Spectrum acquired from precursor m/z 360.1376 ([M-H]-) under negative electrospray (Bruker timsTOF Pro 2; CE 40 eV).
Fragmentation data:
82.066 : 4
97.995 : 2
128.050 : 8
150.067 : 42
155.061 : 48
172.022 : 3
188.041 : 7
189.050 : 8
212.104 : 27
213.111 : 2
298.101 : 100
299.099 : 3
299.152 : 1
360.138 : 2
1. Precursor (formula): C18H22N3O3S-
2. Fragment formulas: 298.101 C16H16N3OS-; 189.050 C10H9N2S-; 188.041 C10H8N2S-; 172.022 C10H6NS-; 82.066 C5H8N-
3. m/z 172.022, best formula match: C10H6NS-
4. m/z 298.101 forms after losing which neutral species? C2H6O2
5. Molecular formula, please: C18H23N3O3S
6. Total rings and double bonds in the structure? 9
7. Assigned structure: O=C(Nc1ncc(Cc2ccccc2)s1)N1CCCC(OCCO)C1
8. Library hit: N-(5-benzyl-1,3-thiazol-2-yl)-3-(2-hydroxyethoxy)piperidine-1-carboxamide
